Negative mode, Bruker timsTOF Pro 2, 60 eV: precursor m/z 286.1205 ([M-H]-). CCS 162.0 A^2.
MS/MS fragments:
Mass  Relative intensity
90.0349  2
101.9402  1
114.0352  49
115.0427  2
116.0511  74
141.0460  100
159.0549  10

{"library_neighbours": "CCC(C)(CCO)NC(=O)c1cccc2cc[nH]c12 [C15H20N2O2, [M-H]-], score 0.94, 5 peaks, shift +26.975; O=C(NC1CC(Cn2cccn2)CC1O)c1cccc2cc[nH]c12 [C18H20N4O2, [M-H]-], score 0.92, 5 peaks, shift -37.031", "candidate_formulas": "C15H17N3O3 (+2.7 ppm), C12H24ClF2NS (-2.9 ppm), C9H19F2N3O5 (-5.2 ppm), C11H21F3NO2P (+5.5 ppm), C12H21N3O3S (-9.0 ppm); 28 CHNOPSFCl formulas within 10 ppm", "formula": "C15H17N3O3", "fragments": "141.0460 C9H5N2-, 116.0511 C8H6N-, 114.0352 C8H4N-", "smiles": "NC(=O)C1(O)CCN(C(=O)c2cccc3cc[nH]c23)CC1"}
